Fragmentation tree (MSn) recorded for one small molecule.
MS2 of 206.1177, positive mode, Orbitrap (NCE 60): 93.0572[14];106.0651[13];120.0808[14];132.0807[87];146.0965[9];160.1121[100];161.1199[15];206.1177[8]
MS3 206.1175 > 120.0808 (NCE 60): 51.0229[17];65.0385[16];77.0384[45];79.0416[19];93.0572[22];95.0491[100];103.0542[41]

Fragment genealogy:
C12H16NO2+ -(C4H6O2)-> C8H10N+
- The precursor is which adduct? [M+H]+
- Empirical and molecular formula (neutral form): C12H15NO2
- Which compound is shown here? 1-(pyridin-3-yl)cyclohexane-1-carboxylic acid
- Give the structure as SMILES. O=C(O)C1(c2cccnc2)CCCCC1
